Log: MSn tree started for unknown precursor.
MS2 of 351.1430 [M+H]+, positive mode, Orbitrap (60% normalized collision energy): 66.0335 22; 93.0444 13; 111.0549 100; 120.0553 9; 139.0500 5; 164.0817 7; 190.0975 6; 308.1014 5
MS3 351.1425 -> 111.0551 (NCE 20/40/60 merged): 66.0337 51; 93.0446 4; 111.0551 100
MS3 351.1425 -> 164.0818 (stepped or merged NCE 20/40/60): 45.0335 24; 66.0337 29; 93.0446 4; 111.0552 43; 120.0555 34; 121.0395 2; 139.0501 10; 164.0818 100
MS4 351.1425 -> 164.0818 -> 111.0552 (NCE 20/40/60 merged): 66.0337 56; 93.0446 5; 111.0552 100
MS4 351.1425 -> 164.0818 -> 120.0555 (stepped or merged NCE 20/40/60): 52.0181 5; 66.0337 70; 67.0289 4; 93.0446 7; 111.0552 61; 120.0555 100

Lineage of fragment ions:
C17H18F3N4O+ -(C12H11F3N2)-> C5H7N2O+
C17H18F3N4O+ -(C9H8F3N)-> C8H10N3O+ -(C3H3N)-> C5H7N2O+
C17H18F3N4O+ -(C9H8F3N)-> C8H10N3O+ -(C2H4O)-> C6H6N3+
{"formula": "C17H17F3N4O", "smiles": "Cc1cncc(C(=O)N2CCN(c3cccc(C(F)(F)F)c3)CC2)n1"}
